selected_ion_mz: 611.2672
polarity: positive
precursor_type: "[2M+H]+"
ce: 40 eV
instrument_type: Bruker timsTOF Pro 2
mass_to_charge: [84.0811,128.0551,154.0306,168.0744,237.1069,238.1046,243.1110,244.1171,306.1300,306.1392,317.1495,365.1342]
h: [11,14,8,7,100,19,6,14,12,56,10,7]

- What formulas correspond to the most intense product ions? 306.1392 C14H20N5OS+, 237.1069 C12H17N2OS+, 84.0811 C5H10N+
- Looking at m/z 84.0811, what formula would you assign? C5H10N+
- Diagnostic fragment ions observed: 84.0811 = tetrahydropyridinium (piperidine type)
- What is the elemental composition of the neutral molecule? C14H19N5OS
- Assigned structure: CC(C)c1nc(C(=O)N2CCCC(n3cncn3)C2)cs1
